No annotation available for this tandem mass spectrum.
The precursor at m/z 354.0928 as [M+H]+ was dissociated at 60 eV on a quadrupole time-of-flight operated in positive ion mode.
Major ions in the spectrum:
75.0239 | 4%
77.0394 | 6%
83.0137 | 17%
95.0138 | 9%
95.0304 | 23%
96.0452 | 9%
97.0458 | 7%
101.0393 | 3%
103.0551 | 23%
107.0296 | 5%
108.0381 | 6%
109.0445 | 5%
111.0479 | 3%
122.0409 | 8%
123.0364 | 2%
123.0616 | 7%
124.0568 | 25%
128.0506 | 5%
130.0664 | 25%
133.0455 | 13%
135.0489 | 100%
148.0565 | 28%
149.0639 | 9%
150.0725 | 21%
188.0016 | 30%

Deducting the [M+H]+ adduct from the precursor gives 354.0928 - 1.0073 = 353.0855 Da.
Mass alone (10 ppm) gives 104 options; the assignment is C15H16FN3O4S, error +2.7 ppm, RDBE 9.
Peak-by-peak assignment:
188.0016 C6H6NO4S+, loss of C9H11FN2
150.0725 C9H9FN+, loss of C6H8N2O4S
148.0565 C9H7FN+, loss of C6H10N2O4S
124.0568 C7H7FN+, loss of C8H10N2O4S
95.0304 C6H4F+, loss of C9H13N3O4S
Pieces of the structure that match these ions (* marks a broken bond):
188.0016 *C(=O)c1coc(S(=O)(=O)NC)c1
150.0725 *CC(C*)Nc1ccc(F)cc1
148.0565 *CC(C*)Nc1ccc(F)cc1
124.0568 *C(*)Nc1ccc(F)cc1
The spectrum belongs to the C15H16FN3O4S compound N1(C(=O)c2coc(S(=O)(=O)NC)c2)CC(Nc2ccc(F)cc2)C1.
